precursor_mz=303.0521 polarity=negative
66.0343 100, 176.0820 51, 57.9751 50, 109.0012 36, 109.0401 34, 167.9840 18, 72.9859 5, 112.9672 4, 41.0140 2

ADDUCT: [M-H]-
CANDIDATE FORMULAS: C16H8N4O3 (-0.9 ppm), C15H12O7 (+3.5 ppm), C11H11F3N4OS (-3.9 ppm), C11H17ClF3O2P (-4.3 ppm); 38 CHNOPSFCl formulas within 5 ppm
FORMULA: C11H11F3N4OS
FRAGMENTS: 167.9840 C3HF3N3S-, 66.0343 C4H4N-
RDBE: 7
SMILES: c1(NC(=O)CCCn2cccc2)nnc(C(F)(F)F)s1
INSTRUMENT: Orbitrap ID-X
COLLISION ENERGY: NCE 60%
